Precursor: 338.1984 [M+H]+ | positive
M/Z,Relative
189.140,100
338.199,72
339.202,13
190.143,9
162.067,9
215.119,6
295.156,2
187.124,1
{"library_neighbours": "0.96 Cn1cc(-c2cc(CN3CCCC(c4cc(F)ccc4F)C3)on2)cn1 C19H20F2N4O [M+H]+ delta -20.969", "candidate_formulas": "C17H28N3O2P (-2.3 ppm), C19H23N5O (+2.6 ppm), C13H25F2N5O3 (-4.2 ppm), C14H29FN3O3P (-5.7 ppm), C15H29ClFN3O2 (-6.3 ppm); 22 CHNOPSFCl formulas within 10 ppm", "formula": "C19H23N5O", "fragments": "189.140 C12H17N2+, 162.067 C8H8N3O+", "groups": "tertiary amine, pyridine, piperidine, pyrazole", "name": "3-[(1-{[3-(1-methyl-1H-pyrazol-4-yl)-1,2-oxazol-5-yl]methyl}piperidin-4-yl)methyl]pyridine", "smiles": "Cn1cc(-c2cc(CN3CCC(Cc4cccnc4)CC3)on2)cn1", "instrument": "Bruker timsTOF Pro 2", "collision_energy": "20 eV", "ccs": "195.0"}
